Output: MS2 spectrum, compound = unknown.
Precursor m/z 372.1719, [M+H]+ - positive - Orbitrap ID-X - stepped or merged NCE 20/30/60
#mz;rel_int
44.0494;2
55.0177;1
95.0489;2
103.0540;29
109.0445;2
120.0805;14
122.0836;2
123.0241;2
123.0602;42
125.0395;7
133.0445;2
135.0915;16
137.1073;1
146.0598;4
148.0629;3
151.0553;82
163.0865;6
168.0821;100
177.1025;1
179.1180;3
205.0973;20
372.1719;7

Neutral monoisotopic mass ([M+H]+): 372.1719 - 1.0073 = 371.1646 Da
36 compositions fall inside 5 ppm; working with C20H22FN3O3 (+0.3 ppm; RDBE 11).
Fragments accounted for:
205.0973 C11H13N2O2+, loss of C9H10FNO
168.0821 C9H11FNO+, loss of C11H12N2O2
163.0865 C9H11N2O+, loss of C11H12FNO2
151.0553 C9H8FO+, loss of C11H15N3O2
135.0915 C8H11N2+, loss of C12H12FNO3
125.0395 C7H6FO+, loss of C13H17N3O2
123.0602 C8H8F+, loss of C12H15N3O3
120.0805 C8H10N+, loss of C12H13FN2O3
103.0540 C8H7+, loss of C12H16FN3O3
Proposed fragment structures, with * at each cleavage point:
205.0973 *C(=O)Nc1cc(C)c(NC(C)=O)c(C)c1
168.0821 *NC1COc2ccc(F)cc2C1
151.0553 *C1COc2ccc(F)cc2C1
135.0915 *Nc1cc(C)c(N*)c(C)c1
We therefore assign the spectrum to CC(=O)Nc1c(C)cc(NC(=O)NC2COc3ccc(F)cc3C2)cc1C, a compound of formula C20H22FN3O3.
